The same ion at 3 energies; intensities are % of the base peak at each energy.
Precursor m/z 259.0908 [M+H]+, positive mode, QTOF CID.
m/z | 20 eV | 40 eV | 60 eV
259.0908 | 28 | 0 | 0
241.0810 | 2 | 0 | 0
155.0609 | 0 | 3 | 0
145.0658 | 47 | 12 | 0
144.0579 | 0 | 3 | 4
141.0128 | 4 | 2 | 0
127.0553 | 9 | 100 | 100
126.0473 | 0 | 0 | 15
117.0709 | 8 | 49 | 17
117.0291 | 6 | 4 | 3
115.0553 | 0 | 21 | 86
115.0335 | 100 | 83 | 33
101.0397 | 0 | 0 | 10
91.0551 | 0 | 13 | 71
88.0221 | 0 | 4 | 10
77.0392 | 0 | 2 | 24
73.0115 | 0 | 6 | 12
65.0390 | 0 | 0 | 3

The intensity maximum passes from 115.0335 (C4H7N2S+) at low energy to 127.0553 (C10H7+) at high energy.
Q: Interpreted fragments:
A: 145.0658 C10H9O+, 127.0553 C10H7+, 126.0473 C10H6+, 117.0709 C9H9+, 115.0553 C9H7+, 115.0335 C4H7N2S+, 101.0397 C8H5+, 91.0551 C7H7+
Q: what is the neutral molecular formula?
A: C14H14N2OS
Q: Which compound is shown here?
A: N-(4-methyl-1,3-thiazol-2-yl)-2-phenylcyclopropane-1-carboxamide
Q: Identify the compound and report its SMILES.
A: c1ccccc1C1CC1C(=O)Nc1nc(C)cs1
